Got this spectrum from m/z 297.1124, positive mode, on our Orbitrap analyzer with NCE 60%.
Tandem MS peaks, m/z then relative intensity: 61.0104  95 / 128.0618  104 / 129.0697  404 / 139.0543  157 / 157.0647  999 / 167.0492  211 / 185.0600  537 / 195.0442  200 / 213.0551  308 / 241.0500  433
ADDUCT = [M+H-H2O]+
FORMULA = C18H18O5
RDBE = 10
GROUPS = carboxylic acid; ketone; benzene ring
SMILES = CCOc1ccc(C(=O)c2ccccc2C(=O)O)cc1OCC
NAME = 2-(3,4-diethoxybenzoyl)benzoic Acid
